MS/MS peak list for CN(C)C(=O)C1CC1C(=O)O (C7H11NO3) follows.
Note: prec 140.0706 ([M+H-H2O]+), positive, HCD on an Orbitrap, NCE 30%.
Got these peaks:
INTENSE (>30%): m/z 72.0440
MODERATE (5-30%): m/z 84.0804,112.0753,140.0703
FAINT (<5%): m/z 82.0648,95.0124
